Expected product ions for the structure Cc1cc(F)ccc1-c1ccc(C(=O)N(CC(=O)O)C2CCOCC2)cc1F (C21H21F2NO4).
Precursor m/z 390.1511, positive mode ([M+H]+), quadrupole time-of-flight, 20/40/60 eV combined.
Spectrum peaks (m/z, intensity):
Intense [>30%] | 183.0610 [C13H8F+], 231.0628 [C14H9F2O+]
Moderate [5-30%] | 188.0435 [C12H6F2+], 203.0669 [C13H9F2+]
Faint [<5%] | 114.0917 [C6H12NO+], 201.0514 [C13H7F2+], 202.0586 [C13H8F2+]
CCS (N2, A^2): 194.9
